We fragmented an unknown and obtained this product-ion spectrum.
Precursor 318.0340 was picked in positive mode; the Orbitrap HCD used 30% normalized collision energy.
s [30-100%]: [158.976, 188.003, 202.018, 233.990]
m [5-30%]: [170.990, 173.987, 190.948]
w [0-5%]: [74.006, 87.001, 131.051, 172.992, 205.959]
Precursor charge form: [M+H]+
Exact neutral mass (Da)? 317.0269
Report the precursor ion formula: C11H14Cl2N5S+
Fragmentation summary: 233.990 C9H10Cl2NS+; 173.987 C7H6Cl2N+; 158.976 C7H5Cl2+
Identify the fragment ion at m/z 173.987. C7H6Cl2N+
Single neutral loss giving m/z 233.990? C2H4N4
Write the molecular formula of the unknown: C11H13Cl2N5S
Rings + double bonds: 7
Groups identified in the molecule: secondary amine, thioether, benzene ring, aryl chloride
Compound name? N-(2,6-dichlorobenzyl)-2-[(1-methyl-1H-tetrazol-5-yl)sulfanyl]ethanamine
Structure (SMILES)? Cn1nnnc1SCCNCc1c(Cl)cccc1Cl
